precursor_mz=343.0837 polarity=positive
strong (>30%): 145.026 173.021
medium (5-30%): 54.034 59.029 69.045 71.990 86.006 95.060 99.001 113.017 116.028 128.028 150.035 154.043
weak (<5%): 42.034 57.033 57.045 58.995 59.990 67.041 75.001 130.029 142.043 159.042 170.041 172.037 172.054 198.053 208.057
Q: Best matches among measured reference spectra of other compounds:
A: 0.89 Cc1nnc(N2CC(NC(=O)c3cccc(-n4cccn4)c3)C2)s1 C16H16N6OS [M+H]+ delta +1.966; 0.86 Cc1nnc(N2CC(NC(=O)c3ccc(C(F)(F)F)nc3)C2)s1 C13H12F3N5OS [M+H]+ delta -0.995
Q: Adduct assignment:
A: [M+H]+
Q: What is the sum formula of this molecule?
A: C14H13F3N4OS
Q: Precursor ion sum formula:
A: C14H14F3N4OS+
Q: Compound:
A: N-[1-(5-Methyl-1,3,4-thiadiazol-2-yl)azetidin-3-yl]-2-(trifluoromethyl)benzamide
Q: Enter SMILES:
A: Cc1nnc(N2CC(NC(=O)c3ccccc3C(F)(F)F)C2)s1
Q: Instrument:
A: Orbitrap ID-X
Q: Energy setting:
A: 60% (normalized)
